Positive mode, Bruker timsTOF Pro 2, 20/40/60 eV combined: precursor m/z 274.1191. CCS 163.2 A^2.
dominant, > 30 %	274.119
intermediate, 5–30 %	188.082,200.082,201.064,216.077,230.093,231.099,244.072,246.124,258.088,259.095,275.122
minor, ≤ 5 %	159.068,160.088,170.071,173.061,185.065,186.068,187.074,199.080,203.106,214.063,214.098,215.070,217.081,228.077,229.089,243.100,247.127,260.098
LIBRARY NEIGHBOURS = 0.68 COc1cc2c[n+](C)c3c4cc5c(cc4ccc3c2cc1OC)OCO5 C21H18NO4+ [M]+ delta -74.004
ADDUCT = [M+H]+
NEUTRAL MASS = 273.1113
FORMULA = C14H15N3O3
PRECURSOR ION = C14H16N3O3+
FRAGMENTS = 259.095 C13H13N3O3+; 258.088 C13H12N3O3+; 246.124 C13H16N3O2+; 230.093 C12H12N3O2+; 216.077 C11H10N3O2+
SMILES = COc1ccc(-c2noc(C(C)(C)C#N)n2)c(OC)c1
NAME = 2-[3-(2,4-dimethoxyphenyl)-1,2,4-oxadiazol-5-yl]-2-methylpropanenitrile
